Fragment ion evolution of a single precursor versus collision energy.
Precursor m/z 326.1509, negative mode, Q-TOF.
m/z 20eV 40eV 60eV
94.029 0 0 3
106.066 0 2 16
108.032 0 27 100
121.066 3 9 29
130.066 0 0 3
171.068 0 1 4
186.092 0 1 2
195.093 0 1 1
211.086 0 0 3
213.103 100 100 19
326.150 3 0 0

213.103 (C13H13N2O-) is most intense at low collision energy but is overtaken by 108.032 (C5H4N2O-) at high collision energy.
ADDUCT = [M-H]-
FRAGMENTS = 213.103 C13H13N2O-; 121.066 C8H9O-; 108.032 C5H4N2O-
FORMULA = C18H21N3O3
SMILES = c1ccnc(Oc2cccc(C)c2C)c1NC(=O)CCNC(C)=O
NAME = N-[2-(2,3-dimethylphenoxy)pyridin-3-yl]-3-acetamidopropanamide
